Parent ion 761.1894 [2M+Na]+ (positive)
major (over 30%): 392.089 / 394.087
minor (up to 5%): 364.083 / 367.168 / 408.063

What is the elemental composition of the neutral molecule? C18H16ClN5O2
Instrument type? Bruker timsTOF Pro 2
CE: 20 eV
Collision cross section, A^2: 259.6
